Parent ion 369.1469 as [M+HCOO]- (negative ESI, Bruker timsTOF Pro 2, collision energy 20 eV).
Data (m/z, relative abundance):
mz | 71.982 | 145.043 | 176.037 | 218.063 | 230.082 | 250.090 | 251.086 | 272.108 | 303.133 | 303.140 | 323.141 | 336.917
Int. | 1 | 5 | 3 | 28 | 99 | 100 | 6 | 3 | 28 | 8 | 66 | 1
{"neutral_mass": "324.1485", "precursor_ion": "C17H22FN2O6-", "fragments": "323.141 C16H20FN2O4-; 303.133 C16H19N2O4-; 251.086 C12H12FN2O3-; 250.090 C13H13FNO3-; 230.082 C13H12NO3-; 218.063 C12H9FNO2-", "neutral_losses": "CH2O2 (formic acid from the adduct) to 323.141", "formula": "C16H21FN2O4", "rdbe": "7", "groups": "amide, alcohol, methoxy, benzene ring, piperidine, aryl fluoride", "smiles": "CNC(=O)CC1(O)CCCN(C(=O)c2c(F)cccc2OC)C1"}
